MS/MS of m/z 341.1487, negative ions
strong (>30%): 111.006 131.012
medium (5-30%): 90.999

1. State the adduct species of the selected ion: [M-H]-
2. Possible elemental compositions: C17H21F3N2O2 (+1.4 ppm), C19H28ClFS (-7.2 ppm), C9H23ClN8O4 (+8.5 ppm), C16H23FN2O5 (-9.1 ppm); 57 CHNOPSFCl formulas within 10 ppm
3. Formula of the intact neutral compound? C17H21F3N2O2
4. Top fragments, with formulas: 131.012 C6H2F3-, 90.999 C6F-
5. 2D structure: C1OCCC1CN1CCC(NC(=O)c2cc(F)c(F)c(F)c2)CC1
6. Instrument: Bruker timsTOF Pro 2
7. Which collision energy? 60 eV
8. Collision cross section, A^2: 185.0
